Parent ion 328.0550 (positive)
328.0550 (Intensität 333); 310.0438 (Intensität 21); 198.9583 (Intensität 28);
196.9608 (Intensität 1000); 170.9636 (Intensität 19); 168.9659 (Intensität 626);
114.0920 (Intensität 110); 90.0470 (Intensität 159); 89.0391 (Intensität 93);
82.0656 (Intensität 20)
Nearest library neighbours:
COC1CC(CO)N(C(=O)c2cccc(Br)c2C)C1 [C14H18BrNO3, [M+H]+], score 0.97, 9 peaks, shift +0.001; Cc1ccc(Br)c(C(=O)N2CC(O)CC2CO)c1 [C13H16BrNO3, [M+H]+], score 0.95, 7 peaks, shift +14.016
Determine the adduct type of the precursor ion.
[M+H]+
Predicted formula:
C14H18BrNO3
Fragment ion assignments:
196.9608 C8H6BrO+, 168.9659 C7H6Br+, 114.0920 C6H12NO+, 90.0470 C7H6+, 89.0391 C7H5+
functional_groups:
amide, alcohol, methoxy, benzene ring, pyrrolidine, aryl bromide
Structure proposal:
COC1CC(CO)N(C(=O)c2cc(Br)ccc2C)C1
Proper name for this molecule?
[(2S,4R)-1-(5-bromo-2-methylbenzoyl)-4-methoxypyrrolidin-2-yl]methanol
MS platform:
Bruker timsTOF Pro 2
Which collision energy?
stepped 20/40/60 eV
Collision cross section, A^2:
164.3
